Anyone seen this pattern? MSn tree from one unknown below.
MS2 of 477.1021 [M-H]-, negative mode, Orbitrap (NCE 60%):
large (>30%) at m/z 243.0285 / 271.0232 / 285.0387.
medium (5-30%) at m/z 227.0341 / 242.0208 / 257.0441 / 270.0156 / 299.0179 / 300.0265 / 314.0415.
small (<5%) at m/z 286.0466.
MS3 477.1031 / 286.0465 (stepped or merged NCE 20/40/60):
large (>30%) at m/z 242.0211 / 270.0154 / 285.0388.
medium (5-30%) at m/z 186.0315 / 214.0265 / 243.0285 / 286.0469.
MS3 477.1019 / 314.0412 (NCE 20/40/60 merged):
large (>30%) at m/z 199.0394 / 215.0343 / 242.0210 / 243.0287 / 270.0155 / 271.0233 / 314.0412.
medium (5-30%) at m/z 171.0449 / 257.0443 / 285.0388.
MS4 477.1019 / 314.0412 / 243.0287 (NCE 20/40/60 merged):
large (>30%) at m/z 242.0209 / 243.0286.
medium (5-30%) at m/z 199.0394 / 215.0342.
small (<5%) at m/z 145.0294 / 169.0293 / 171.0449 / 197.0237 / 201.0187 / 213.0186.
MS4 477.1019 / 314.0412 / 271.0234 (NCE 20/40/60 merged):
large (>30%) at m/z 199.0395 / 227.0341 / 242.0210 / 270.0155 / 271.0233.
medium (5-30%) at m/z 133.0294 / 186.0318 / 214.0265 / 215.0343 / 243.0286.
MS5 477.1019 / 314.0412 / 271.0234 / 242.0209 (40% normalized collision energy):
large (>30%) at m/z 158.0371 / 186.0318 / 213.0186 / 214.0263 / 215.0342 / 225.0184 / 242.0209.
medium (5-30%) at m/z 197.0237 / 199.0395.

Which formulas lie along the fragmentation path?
C22H21O12-, minus C7H11O6 gives C15H10O6-
C22H21O12-, minus C6H11O5 gives C16H10O7-, minus C2H3O gives C14H7O6-, minus CHO gives C13H6O5-
1. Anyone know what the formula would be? C22H22O12
2. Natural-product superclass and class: Shikimates and Phenylpropanoids > Flavonoids
3. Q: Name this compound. Isorhamnetin 3-galactoside
4. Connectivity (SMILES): c1c(-c2oc3cc(O)cc(O)c3c(=O)c2OC2OC(CO)C(O)C(O)C2O)ccc(O)c1OC
